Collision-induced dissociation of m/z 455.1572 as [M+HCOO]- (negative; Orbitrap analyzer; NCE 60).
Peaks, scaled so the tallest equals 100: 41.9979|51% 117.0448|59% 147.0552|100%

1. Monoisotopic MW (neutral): 410.1590
2. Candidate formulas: C21H22N4O5 (-0.1 ppm), C19H27N2O6P (-4.1 ppm), C11H23FN10O4S (-4.5 ppm), C19H27FN4OS2 (-5.0 ppm); 73 CHNOPSFCl formulas within 5 ppm
3. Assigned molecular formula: C21H22N4O5
4. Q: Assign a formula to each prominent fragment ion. 41.9979 CNO-
5. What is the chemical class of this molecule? Organic acids and derivatives > Carboxylic acids and derivatives > Amino acids, peptides, and analogues
6. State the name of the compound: N-{4-[(1,3-benzodioxol-5-ylmethyl)amino]-4-oxobutyl}-3-hydroxyquinoxaline-1(2H)-carboxamide
7. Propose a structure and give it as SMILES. O=C(CCCNC(=O)N1CC(=O)Nc2ccccc21)NCc1ccc2c(c1)OCO2
